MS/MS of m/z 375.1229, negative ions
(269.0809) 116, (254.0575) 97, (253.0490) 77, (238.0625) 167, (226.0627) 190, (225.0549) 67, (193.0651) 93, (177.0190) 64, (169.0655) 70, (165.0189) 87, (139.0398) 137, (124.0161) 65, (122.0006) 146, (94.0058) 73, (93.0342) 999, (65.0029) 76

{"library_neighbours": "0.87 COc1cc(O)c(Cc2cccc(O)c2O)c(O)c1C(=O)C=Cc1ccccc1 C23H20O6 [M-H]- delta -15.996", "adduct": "[M-H]-", "formula": "C23H20O5", "precursor_ion": "C23H19O5-", "fragments": "269.0809 C16H13O4-; 238.0625 C15H10O3-; 226.0627 C14H10O3-; 139.0398 C7H7O3-; 93.0342 C6H5O-", "groups": "ketone; phenol; methoxy; benzene ring", "smiles": "COc1cc(O)c(Cc2ccccc2O)c(O)c1C(=O)C=Cc1ccccc1", "name": "2',4'-dihydroxy-3'-(2-hydroxy benzyl)-6'-methoxy chalcone", "instrument": "Orbitrap ID-X", "collision_energy": "60% (normalized)"}
